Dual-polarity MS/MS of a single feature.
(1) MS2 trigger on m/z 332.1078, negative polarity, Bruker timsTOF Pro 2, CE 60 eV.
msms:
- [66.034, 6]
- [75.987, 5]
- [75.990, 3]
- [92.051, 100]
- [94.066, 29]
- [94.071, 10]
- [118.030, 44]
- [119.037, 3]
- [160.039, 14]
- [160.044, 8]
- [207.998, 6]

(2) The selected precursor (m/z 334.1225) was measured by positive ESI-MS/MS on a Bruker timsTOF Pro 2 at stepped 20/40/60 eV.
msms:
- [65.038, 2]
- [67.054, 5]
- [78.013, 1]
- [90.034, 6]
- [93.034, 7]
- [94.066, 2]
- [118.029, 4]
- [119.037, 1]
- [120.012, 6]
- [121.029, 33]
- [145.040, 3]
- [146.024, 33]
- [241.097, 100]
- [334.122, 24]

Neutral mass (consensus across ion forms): 333.1151 from 332.1078 as [M-H]-, 333.1152 from 334.1225 as [M+H]+
MolecularFormula: C16H19N3O3S. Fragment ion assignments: from the [M-H]- precursor, 118.030 C7H4NO-, 94.066 C6H8N-, 92.051 C6H6N-, 75.987 CH2NOS-, 66.034 C4H4N-. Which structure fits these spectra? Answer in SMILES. N(C(=O)C1(C#N)CCCC1)c1ccc(C(=O)N=S(C)(C)=O)cc1.
